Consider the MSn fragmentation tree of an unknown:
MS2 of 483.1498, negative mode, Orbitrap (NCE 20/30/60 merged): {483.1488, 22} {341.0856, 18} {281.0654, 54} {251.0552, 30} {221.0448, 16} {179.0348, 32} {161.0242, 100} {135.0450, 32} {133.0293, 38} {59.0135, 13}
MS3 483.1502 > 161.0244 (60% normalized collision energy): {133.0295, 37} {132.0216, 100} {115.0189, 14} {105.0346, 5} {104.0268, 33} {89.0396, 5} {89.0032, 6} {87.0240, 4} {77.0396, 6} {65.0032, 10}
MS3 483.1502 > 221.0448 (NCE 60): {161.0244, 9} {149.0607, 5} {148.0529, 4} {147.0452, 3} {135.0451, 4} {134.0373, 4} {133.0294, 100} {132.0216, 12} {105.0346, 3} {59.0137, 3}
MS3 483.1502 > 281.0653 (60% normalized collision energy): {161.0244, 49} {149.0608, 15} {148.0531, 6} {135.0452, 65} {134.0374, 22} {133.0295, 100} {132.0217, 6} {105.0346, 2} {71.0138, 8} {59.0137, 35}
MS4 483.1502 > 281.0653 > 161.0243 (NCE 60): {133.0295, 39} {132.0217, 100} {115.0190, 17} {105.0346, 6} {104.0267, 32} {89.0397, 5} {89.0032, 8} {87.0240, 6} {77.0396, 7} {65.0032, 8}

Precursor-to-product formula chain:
C22H27O12- -(C13H22O9)-> C9H5O3-
C22H27O12- -(C11H18O7)-> C11H9O5-
C22H27O12- -(C9H14O5)-> C13H13O7- -(C4H8O4)-> C9H5O3-
ADDUCT	[M-H]-
FORMULA	C22H28O12
SMILES	C1(O)(C(C)COC2OC(COC(=O)C=Cc3ccc(O)c(O)c3)C(O)C(O)C2O)COC(=O)C1
